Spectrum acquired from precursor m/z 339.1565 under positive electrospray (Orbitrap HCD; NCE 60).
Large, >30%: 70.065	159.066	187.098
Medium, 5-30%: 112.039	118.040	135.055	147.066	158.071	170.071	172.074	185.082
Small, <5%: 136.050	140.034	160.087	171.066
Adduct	[M+H]+
Formula	C17H18N6O2
Smiles	CNC(=O)c1cc(OC2CCN(c3ncnc4[nH]ccc34)C2)ccn1
